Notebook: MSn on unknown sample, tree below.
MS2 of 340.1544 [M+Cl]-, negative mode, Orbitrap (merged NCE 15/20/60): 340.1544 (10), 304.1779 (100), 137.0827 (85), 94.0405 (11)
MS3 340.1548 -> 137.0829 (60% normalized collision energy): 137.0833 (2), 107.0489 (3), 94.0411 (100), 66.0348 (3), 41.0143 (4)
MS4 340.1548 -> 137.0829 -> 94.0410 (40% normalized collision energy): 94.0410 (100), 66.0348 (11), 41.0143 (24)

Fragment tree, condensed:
C15H23ClN5O2- -(C9H14ClNO2)-> C6H9N4- -(C2H5N)-> C4H4N3-
1. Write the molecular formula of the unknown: C15H23N5O2
2. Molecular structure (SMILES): c1n[nH]c(C2CCN(C(=O)C3(NC(C)=O)CCCCC3)C2)n1
